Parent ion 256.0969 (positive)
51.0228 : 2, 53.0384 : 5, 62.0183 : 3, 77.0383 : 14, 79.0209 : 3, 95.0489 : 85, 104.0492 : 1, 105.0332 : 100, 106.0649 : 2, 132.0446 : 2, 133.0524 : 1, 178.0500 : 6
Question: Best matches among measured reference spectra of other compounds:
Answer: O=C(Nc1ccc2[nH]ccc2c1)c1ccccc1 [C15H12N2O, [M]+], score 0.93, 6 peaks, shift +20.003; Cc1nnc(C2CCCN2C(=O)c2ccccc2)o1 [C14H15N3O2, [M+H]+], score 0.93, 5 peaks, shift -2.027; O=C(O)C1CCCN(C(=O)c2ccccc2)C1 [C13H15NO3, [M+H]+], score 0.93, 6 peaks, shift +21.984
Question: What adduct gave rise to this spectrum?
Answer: [M+H]+
Question: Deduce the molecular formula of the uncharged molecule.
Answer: C15H13NO3
Question: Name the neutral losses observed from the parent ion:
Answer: C6H6 (benzene) to 178.0500
Question: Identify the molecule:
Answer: Ketorolac
Question: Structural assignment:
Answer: c1cc(C(=O)c2ccccc2)n2c1C(C(=O)O)CC2
Question: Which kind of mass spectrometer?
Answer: Orbitrap ID-X
Question: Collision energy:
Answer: NCE 60%
